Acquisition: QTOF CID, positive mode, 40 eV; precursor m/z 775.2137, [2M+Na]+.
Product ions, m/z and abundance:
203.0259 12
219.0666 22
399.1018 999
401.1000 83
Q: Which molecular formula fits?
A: C18H21ClN4OS
Q: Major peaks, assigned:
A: 399.1018 C18H21ClN4NaOS+
Q: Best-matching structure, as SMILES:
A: c1(C(NC(=O)N2CCN(c3ccccc3Cl)CC2)C2CC2)nccs1
